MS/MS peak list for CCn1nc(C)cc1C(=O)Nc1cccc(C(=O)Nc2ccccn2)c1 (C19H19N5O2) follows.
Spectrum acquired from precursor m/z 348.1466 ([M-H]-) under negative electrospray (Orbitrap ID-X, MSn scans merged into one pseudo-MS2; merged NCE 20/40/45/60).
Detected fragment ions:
>30%: m/z 348.1464 [C19H18N5O2-]; 238.0621 [C13H8N3O2-]; 81.0454 [C4H5N2-]; 41.9983 [CNO-]; 92.0505 [C6H6N-]
5-30%: m/z 119.0250 [C6H3N2O-]; 75.0239 [C6H3-]; 195.0562 [C12H7N2O-]
